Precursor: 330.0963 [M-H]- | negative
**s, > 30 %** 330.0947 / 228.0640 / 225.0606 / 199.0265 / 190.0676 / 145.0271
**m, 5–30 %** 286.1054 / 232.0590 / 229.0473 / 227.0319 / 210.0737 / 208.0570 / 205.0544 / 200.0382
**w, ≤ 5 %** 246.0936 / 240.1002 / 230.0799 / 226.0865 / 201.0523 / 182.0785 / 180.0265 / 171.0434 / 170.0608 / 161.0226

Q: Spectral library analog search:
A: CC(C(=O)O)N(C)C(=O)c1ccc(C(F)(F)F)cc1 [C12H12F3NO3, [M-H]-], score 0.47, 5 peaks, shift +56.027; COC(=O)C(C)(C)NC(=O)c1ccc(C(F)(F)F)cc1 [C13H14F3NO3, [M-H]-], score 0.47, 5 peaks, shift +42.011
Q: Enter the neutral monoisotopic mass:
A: 331.1031
Q: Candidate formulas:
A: C8H16F3N7O2S (-0.8 ppm), C15H16F3NO4 (+1.3 ppm), C8H22ClN7OS2 (+6.0 ppm), C13H24ClF2NS2 (+8.8 ppm); 63 CHNOPSFCl formulas within 10 ppm
Q: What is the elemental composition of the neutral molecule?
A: C15H16F3NO4
Q: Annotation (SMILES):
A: O=C(O)CN(CC)C(=O)c1cc(C(F)(F)F)ccc1OCC=C
Q: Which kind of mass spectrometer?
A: Bruker timsTOF Pro 2
Q: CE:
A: 20 eV
Q: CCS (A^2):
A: 172.5
